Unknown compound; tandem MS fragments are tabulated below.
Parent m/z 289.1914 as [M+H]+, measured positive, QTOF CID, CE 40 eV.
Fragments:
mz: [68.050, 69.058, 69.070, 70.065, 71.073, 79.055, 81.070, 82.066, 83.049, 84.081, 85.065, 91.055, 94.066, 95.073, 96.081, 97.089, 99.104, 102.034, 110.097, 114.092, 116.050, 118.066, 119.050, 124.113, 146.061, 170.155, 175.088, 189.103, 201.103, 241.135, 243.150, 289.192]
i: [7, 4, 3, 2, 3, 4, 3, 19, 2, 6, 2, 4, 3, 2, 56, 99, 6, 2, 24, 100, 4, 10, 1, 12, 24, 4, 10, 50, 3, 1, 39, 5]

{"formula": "C17H24N2O2", "smiles": "CCOCC1CCN(CCOc2cccc(C#N)c2)CC1"}
